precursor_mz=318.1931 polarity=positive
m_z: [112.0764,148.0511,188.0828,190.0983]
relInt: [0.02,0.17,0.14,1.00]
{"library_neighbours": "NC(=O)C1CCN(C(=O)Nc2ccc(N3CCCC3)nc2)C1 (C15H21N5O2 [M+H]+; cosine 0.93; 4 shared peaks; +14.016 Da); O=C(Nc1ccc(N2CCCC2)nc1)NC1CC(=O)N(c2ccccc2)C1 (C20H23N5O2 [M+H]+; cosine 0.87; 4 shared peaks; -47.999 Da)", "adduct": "[M+H]+", "candidate_formulas": "C11H26F3N5S (-0.9 ppm), C16H23N5O2 (+2.0 ppm), C10H25F2N5O4 (-5.2 ppm), C13H27N5O2S (-8.6 ppm), C14H22F3N5 (+9.8 ppm); 15 CHNOPSFCl formulas within 10 ppm", "formula": "C16H23N5O2", "fragments": "190.0983 C10H12N3O+; 188.0828 C10H10N3O+; 148.0511 C7H6N3O+", "smiles": "C1CCCN1c1ccc(NC(=O)N2CCC(C(N)=O)CC2)cn1", "name": "N1-[6-(pyrrolidin-1-yl)pyridin-3-yl]piperidine-1,4-dicarboxamide", "instrument": "Bruker timsTOF Pro 2", "collision_energy": "40 eV", "ccs": "182.9"}
